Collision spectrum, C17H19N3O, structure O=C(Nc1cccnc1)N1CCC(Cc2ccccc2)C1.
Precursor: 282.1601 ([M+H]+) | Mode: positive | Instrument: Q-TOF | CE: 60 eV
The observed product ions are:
66.0343 | 4;
78.0341 | 13;
91.0545 | 8;
93.0451 | 7;
94.0292 | 6;
115.0540 | 2;
117.0700 | 2;
121.0400 | 100
CCS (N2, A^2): 173.9
